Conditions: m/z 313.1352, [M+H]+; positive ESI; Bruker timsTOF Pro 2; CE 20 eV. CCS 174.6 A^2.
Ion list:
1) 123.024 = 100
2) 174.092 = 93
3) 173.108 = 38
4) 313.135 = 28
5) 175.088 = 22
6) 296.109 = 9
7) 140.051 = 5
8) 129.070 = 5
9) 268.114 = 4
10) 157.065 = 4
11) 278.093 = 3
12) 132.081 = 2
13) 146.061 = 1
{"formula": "C18H17FN2O2", "groups": "amide, lactam, benzene ring, aryl fluoride", "smiles": "O=C1CCC(NC(=O)c2ccccc2F)C(c2ccccc2)N1"}
